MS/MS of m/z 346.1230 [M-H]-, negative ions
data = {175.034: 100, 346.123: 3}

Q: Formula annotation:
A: C17H21N3O3S
Q: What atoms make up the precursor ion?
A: C17H20N3O3S-
Q: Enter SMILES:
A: O=C(NCC1(CO)CCOCC1)Nc1nc(-c2ccccc2)cs1
Q: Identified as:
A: 1-{[4-(hydroxymethyl)oxan-4-yl]methyl}-3-(4-phenyl-1,3-thiazol-2-yl)urea
Q: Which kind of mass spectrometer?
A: Bruker timsTOF Pro 2
Q: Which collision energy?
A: 20 eV
Q: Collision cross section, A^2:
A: 198.3
